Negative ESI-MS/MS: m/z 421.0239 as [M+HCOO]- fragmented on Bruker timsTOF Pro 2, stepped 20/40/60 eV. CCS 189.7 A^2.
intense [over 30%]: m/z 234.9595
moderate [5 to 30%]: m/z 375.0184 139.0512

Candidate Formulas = C14H14Cl2F4O3 (+0.2 ppm), C15H12ClF3N2O2S (-0.8 ppm), C15H9ClF4N2O3 (+5.1 ppm), C9H4F4N10OS (+8.1 ppm); 203 CHNOPSFCl formulas within 10 ppm
Formula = C15H12ClF3N2O2S
Fragments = 375.0184 C15H11ClF3N2O2S-, 234.9595 C9H3ClF3S-, 139.0512 C6H7N2O2-
Groups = amide; benzene ring; pyrrolidine; thiophene; trifluoromethyl; aryl chloride
Smiles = NC(=O)C1CCN(C(=O)c2sc3cc(C(F)(F)F)ccc3c2Cl)C1
